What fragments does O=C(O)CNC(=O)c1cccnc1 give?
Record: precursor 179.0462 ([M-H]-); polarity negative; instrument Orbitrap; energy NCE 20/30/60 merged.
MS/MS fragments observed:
|Mass|rel_int|
|:-:|:-:|
|78.0346|3|
|108.0451|7|
|133.0403|9|
|135.0561|100|
|179.0459|36|
